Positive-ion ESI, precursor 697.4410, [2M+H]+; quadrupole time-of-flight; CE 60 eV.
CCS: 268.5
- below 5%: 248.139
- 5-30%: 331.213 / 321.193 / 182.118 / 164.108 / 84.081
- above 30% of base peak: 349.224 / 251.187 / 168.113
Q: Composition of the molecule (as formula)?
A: C18H28N4O3
Q: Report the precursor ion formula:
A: C36H57N8O6+
Q: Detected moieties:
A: amide, alcohol, piperidine
Q: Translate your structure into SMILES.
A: CC(C)N(C)c1cnn(C2CCCN(C(=O)C3(O)CCC3)C2)c(=O)c1
Q: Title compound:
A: 2-[1-(1-hydroxycyclobutanecarbonyl)piperidin-3-yl]-5-[methyl(propan-2-yl)amino]-2,3-dihydropyridazin-3-one
